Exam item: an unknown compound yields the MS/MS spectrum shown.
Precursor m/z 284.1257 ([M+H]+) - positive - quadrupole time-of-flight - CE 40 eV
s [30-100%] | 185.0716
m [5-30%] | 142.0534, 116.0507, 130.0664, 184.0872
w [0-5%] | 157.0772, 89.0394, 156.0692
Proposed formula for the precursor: C13H14N7O+. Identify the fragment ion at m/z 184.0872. C11H10N3+. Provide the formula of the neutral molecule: C13H13N7O. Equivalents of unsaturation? 11. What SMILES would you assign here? Cc1cc(C(=O)NCc2nnn[nH]2)nn1-c1ccccc1.
